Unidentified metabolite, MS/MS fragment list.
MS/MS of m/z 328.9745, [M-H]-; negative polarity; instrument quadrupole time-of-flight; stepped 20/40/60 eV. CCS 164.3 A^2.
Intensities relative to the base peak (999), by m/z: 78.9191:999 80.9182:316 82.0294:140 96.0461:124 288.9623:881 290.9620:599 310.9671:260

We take [M-H]-, so the intact neutral weighs 328.9745 + 1.0073 = 329.9818 Da.
Elemental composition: C12H9BrF2N2O2, +0.7 ppm, RDBE 8.
What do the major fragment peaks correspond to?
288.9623 C12H6BrN2O2-, loss of F2H2
82.0294 C4H4NO-, loss of C8H4BrF2NO
78.9191 Br-, loss of C12H8F2N2O2; bromide
Annotation: Cc1cc(CC(=O)Nc2c(F)cc(Br)cc2F)no1, C12H9BrF2N2O2
Positional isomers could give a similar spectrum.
